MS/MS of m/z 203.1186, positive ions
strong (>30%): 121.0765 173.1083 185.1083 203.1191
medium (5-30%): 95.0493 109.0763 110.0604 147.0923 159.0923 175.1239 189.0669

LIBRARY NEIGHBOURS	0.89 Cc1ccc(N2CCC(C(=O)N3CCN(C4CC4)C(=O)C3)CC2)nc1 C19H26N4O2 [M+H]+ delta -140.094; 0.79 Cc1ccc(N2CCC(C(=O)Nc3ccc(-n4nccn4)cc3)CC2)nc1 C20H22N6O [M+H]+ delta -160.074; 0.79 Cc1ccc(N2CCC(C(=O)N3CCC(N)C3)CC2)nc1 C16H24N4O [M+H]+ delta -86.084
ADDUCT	[M+H-H2O]+
FORMULA	C12H16N2O2
SMILES	C1(C(=O)O)CCN(c2ccc(C)cn2)CC1
NAME	1-(5-methylpyridin-2-yl)piperidine-4-carboxylic acid
INSTRUMENT	Orbitrap ID-X
COLLISION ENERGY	30% (normalized)
